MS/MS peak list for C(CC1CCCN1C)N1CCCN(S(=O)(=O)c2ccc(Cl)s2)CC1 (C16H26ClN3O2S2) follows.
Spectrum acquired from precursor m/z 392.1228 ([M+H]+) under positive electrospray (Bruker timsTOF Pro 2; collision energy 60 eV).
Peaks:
68.050 (69), 82.066 (249), 83.074 (40), 84.081 (759), 111.092 (314), 112.113 (999), 130.973 (46), 180.917 (133), 249.977 (51)
Ion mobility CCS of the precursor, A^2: 182.6
